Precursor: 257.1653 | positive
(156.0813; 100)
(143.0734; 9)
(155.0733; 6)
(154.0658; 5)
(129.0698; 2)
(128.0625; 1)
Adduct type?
[M+H]+
Candidate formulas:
C16H20N2O (+1.8 ppm), C13H21FN2O2 (-2.7 ppm), C6H18F2N8O (+3.4 ppm); 10 CHNOPSFCl formulas within 10 ppm
Elemental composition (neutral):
C16H20N2O
Best-matching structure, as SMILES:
CCC(C)NC(=O)CCc1ccnc2ccccc12
Instrument:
Bruker timsTOF Pro 2
Energy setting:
40 eV
CCS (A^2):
164.6
